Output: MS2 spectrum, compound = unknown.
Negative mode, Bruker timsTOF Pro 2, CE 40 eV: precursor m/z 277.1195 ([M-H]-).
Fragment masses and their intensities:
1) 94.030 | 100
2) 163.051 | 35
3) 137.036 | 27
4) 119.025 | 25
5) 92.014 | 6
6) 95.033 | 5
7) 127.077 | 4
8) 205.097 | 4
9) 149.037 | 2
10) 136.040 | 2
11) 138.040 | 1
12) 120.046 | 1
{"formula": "C14H18N2O4", "smiles": "CCOC(=O)C1CCCN(C(=O)c2cccnc2O)C1"}
